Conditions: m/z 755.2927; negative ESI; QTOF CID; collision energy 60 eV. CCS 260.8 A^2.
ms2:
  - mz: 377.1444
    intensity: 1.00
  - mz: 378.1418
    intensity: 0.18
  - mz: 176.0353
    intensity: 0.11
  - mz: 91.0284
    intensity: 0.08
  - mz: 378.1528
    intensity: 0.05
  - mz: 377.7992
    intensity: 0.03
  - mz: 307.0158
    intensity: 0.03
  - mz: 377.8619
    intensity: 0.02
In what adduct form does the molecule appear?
[2M-H]-
Formula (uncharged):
C18H20F2N4O3
Fragment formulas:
91.0284 C5H3N2-
Predicted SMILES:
Cc1ccc(NC(=O)c2cn(C)nc2C(F)F)cc1C(=O)N1CCOCC1
Which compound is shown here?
3-(difluoromethyl)-1-methyl-N-[4-methyl-3-(morpholine-4-carbonyl)phenyl]-1H-pyrazole-4-carboxamide
